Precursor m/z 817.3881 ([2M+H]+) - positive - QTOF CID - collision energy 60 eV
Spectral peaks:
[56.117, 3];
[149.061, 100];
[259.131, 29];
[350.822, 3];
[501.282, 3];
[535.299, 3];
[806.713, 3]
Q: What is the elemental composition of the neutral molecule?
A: C21H24N6O3
Q: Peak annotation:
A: 259.131 C12H15N6O+, 149.061 C9H9O2+
Q: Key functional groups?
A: amide; methoxy; benzene ring; piperazine; pyrimidine
Q: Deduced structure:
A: COc1cc(C(=O)N2CCN(C(=O)c3nc4nc(C)cc(C)n4n3)CC2)ccc1C
